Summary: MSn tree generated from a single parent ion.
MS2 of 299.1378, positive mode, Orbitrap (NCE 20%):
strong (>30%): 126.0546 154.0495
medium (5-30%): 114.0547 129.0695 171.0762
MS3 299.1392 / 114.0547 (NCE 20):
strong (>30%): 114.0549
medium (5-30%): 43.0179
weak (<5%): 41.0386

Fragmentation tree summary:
C17H19N2O3+, minus C12H11NO gives C5H8NO2+
Ionized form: [M+H]+. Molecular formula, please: C17H18N2O3. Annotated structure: C12CCC(c3ccccc31)N2C(=O)COCc1cc(C)on1.
